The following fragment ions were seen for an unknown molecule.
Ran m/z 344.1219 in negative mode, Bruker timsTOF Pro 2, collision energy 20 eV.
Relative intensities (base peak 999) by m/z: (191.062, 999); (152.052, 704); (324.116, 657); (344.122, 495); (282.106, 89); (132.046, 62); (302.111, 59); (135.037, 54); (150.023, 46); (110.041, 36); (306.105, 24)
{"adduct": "[M-H]-", "neutral_mass": "345.1289", "precursor_ion": "C18H16F2N3O2-", "fragments": "324.116 C18H15FN3O2-; 302.111 C16H14F2N3O-; 191.062 C10H8FN2O-; 152.052 C8H7FNO-; 135.037 C7H4FN2-", "neutral_losses": "FH (hydrogen fluoride) to 324.116, C2H2O (ketene) to 302.111", "formula": "C18H17F2N3O2", "rdbe": "11", "groups": "amide; aniline nitrogen; benzene ring; aryl fluoride", "smiles": "CC(=O)Nc1ccc(F)c(C(=O)Nc2ccc(F)cc2NC2CC2)c1"}
